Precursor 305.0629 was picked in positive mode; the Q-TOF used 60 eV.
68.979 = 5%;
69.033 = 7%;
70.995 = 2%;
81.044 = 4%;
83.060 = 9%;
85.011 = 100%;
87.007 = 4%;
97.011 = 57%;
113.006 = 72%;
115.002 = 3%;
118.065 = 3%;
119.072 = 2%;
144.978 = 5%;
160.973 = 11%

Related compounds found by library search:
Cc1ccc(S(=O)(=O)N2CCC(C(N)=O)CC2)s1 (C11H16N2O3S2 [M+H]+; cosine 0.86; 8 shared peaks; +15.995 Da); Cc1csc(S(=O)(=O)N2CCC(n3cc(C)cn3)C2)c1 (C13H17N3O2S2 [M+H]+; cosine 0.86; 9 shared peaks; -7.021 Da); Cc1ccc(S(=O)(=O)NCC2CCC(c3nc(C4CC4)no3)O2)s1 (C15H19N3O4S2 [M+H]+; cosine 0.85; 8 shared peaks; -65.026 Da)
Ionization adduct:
[M+H]+
What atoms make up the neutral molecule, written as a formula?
C11H16N2O4S2
Deduce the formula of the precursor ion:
C11H17N2O4S2+
Annotate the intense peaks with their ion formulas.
160.973 C5H5O2S2+, 97.011 C5H5S+, 85.011 C4H5S+
Top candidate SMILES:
COCC(=O)NC1CN(S(=O)(=O)c2ccc(C)s2)C1
